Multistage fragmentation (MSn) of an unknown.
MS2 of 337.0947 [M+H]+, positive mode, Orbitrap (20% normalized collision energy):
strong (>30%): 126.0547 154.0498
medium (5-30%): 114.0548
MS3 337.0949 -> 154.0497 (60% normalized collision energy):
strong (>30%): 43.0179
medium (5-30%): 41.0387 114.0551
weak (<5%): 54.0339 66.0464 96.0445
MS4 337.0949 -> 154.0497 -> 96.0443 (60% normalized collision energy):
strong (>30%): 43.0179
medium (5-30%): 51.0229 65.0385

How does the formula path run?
C16H18ClN2O4+ -(C9H10ClNO)-> C7H8NO3+ -(C2H2O2)-> C5H6NO+
Formula	C16H17ClN2O4
Smiles	c1(COCC(=O)N2CC(C)Oc3ccc(Cl)cc32)cc(C)on1
